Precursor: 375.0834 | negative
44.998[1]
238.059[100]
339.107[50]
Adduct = [M+Cl]-
Candidate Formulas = C13H20N6OS2 (0.0 ppm), C14H19F3O6 (+1.8 ppm), C15H15F3N4O2 (-2.1 ppm), C12H21F5O3S (+2.5 ppm); 40 CHNOPSFCl formulas within 5 ppm
Formula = C15H15F3N4O2
Rdbe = 9
Smiles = CC(CO)NC(=O)Nc1cnc(-c2cccc(C(F)(F)F)c2)cn1
Instrument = Orbitrap ID-X
Collision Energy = NCE 20
